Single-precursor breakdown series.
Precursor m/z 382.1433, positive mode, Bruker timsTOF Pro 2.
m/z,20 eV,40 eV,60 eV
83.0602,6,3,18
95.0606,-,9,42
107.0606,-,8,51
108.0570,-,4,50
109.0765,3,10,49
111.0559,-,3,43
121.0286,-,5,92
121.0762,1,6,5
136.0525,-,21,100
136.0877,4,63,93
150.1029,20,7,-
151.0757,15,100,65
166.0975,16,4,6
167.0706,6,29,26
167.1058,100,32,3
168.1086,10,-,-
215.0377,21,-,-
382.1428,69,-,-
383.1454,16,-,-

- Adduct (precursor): [M+H]+
- Fragment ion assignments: 215.0377 C9H11O4S+; 166.0975 C8H12N3O+; 151.0757 C9H11O2+; 150.1029 C8H12N3+; 136.0877 C7H10N3+; 111.0559 C5H7N2O+; 109.0765 C6H9N2+; 108.0570 C5H6N3+
- Which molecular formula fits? C17H23N3O5S
- SMILES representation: COc1cc(C)c(S(=O)(=O)N2CCOC(c3cnn(C)c3)C2)cc1OC
